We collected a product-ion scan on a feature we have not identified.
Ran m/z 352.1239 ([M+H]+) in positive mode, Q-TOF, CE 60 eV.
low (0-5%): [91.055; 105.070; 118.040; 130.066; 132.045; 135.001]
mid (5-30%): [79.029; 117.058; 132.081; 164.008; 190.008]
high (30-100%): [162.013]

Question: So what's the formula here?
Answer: C18H17N5OS
Question: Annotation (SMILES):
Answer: n1cccnc1-c1ncc(C(=O)N2CCN(C)Cc3ccccc32)s1
Question: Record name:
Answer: 4-methyl-1-[2-(pyrimidin-2-yl)-1,3-thiazole-5-carbonyl]-2,3,4,5-tetrahydro-1H-1,4-benzodiazepine
